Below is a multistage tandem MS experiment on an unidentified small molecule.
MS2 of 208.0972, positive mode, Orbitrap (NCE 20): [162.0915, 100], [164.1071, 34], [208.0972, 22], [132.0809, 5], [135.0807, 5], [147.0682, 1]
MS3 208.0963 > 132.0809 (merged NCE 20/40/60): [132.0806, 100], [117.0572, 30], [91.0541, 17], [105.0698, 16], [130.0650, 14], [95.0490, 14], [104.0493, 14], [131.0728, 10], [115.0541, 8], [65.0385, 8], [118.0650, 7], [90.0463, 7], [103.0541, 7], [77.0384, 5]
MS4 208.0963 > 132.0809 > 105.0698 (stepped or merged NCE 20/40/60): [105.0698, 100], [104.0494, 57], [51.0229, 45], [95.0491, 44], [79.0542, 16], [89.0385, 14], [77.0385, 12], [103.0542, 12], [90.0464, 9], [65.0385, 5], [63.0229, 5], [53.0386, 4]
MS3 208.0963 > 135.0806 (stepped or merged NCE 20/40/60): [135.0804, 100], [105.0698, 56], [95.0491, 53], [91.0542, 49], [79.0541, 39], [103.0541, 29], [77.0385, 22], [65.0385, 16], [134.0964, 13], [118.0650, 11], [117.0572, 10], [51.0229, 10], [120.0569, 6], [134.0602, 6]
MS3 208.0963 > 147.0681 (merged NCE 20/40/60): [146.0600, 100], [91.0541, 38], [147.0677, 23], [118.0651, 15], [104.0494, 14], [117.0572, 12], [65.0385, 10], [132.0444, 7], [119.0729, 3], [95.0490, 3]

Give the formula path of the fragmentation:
C11H14NO3+ -(C2H4O3)-> C9H10N+ -(CHN)-> C8H9+
C11H14NO3+ -(C2H3NO2)-> C9H11O+
C11H14NO3+ -(C2H5O2)-> C9H9NO+
1. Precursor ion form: [M+H]+
2. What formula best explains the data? C11H13NO3
3. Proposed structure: COc1cccc2c1CCNC2C(=O)O
